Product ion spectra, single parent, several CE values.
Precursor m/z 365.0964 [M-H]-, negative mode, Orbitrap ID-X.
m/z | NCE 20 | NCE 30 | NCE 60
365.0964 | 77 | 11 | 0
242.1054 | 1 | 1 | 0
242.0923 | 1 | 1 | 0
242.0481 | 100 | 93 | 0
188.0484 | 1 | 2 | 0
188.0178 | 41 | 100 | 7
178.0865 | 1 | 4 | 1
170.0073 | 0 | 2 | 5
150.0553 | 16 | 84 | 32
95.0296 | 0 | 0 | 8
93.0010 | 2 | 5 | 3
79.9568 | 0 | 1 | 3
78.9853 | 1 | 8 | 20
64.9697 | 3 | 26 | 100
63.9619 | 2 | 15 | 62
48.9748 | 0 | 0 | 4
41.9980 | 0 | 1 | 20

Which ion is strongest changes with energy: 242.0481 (C10H12NO4S-) at the low end, 64.9697 (HO2S-) at the high end.
Exercise: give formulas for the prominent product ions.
242.0481 C10H12NO4S-, 150.0553 C8H8NO2-, 78.9853 CH3O2S-, 64.9697 HO2S-, 63.9619 O2S-, 41.9980 CNO-
Which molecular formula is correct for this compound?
C17H19FN2O4S
Molecular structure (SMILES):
COc1cccc(C(=O)NCCS(=O)(=O)NCc2ccc(F)cc2)c1
